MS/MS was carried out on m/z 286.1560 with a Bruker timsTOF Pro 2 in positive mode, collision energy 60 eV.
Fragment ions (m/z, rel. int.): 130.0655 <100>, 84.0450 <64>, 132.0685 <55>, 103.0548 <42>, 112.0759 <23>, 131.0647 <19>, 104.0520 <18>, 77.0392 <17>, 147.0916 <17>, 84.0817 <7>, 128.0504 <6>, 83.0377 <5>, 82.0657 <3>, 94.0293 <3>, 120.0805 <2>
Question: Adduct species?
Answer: [M+H]+
Question: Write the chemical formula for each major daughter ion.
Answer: 132.0685 C8H8N2+, 112.0759 C6H10NO+, 103.0548 C8H7+, 84.0450 C4H6NO+, 77.0392 C6H5+
Question: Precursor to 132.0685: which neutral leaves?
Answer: C8H12NO2
Question: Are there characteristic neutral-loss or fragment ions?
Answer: 77.0392 = phenyl
Question: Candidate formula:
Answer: C16H19N3O2
Question: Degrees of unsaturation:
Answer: 9
Question: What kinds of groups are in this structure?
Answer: lactam; benzene ring
Question: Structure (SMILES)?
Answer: C(C)N1CC(c2nc(-c3ccccc3CC)no2)CC1=O
